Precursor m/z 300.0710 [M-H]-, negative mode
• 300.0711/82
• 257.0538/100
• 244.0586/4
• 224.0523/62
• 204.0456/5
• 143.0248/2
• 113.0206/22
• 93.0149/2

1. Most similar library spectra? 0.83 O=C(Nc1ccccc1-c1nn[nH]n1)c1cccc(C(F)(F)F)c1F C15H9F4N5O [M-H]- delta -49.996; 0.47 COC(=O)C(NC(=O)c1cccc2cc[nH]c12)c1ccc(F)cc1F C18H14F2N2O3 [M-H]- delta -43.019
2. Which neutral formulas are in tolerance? C14H9F2N5O (+2.5 ppm), C13H14ClF2N3O (-3.6 ppm), C10H15ClF3N3O2 (-7.3 ppm), C11H15F4NO2S (+7.7 ppm), C9H18ClFN3O3P (+8.1 ppm); 44 CHNOPSFCl formulas within 10 ppm
3. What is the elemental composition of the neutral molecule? C14H9F2N5O
4. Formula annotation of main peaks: 113.0206 C6H3F2-
5. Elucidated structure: O=C(Nc1ccccc1-c1nn[nH]n1)c1cc(F)ccc1F
6. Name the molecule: 2,5-difluoro-N-[2-(2H-1,2,3,4-tetrazol-5-yl)phenyl]benzamide
7. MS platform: Bruker timsTOF Pro 2
8. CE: 20 eV
